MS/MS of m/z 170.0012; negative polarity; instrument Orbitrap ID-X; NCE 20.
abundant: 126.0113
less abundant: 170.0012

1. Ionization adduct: [M-H]-
2. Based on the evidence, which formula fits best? C7H6ClNO2
3. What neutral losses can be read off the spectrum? CO2 (carbon dioxide) to 126.0113
4. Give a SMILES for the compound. Clc1cncc(C(=O)O)c1C
5. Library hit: 5-Chloro-4-methylnicotinic acid
